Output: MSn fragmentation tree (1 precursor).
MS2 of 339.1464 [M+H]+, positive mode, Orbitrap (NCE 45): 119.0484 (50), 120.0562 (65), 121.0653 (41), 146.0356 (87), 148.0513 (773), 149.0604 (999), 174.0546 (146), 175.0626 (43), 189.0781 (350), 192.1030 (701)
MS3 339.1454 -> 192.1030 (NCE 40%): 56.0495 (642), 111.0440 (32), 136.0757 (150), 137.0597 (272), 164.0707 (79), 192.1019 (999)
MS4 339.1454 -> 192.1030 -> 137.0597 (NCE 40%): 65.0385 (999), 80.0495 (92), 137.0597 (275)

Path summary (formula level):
C18H19N4O3+ -(C7H5N3O)-> C11H14NO2+ -(C3H5N)-> C8H9O2+
formula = C18H18N4O3
smiles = CCN(Cc1ccc2c(c1)OCCO2)C(=O)c1cnc2nc[nH]c2c1
